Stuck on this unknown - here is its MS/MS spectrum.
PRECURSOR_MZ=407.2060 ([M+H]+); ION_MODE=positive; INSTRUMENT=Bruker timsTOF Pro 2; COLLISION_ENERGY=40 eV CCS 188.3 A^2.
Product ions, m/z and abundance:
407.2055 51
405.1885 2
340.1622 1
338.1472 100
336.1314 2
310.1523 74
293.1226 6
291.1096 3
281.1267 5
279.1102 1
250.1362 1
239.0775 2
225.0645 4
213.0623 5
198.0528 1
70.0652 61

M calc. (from [M+H]+): 407.2060 - 1.0073 = 406.1987 Da
Of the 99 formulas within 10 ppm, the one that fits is C21H25F3N4O (+1.7 ppm, RDBE 10).
Explaining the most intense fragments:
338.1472 C17H19F3N3O+, loss of C4H7N
310.1523 C16H19F3N3+, loss of C5H7NO
281.1267 C15H16F3N2+, loss of C6H10N2O
225.0645 C11H8F3N2+, loss of C10H18N2O
213.0623 C10H8F3N2+, loss of C11H18N2O
70.0652 C4H8N+, loss of C17H18F3N3O; pyrrolinium (proline/pyrrolidine immonium)
Which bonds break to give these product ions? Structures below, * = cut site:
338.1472 *C(=O)NCC1CCCN(c2cc(C(F)(F)F)nc3ccccc23)C1
310.1523 *NCC1CCCN(c2cc(C(F)(F)F)nc3ccccc23)C1
281.1267 *C1CCCN(c2cc(C(F)(F)F)nc3ccccc23)C1
213.0623 *N(*)c1cc(C(F)(F)F)nc2ccccc12
Hence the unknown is C1(C(=O)NCC2CCCN(c3cc(C(F)(F)F)nc4ccccc34)C2)CCCN1, corresponding to C21H25F3N4O.
